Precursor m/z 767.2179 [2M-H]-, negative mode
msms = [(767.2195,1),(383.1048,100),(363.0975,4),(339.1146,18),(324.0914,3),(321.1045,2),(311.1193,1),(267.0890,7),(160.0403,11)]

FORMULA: C20H17FN2O5
PRECURSOR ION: C40H33F2N4O10-
RDBE: 13
SMILES: CC1Oc2c(cccc2C(=O)N2CCc3c(F)ccc(C(=O)O)c3C2)NC1=O
INSTRUMENT: Bruker timsTOF Pro 2
COLLISION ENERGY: stepped 20/40/60 eV
CCS: 256.6
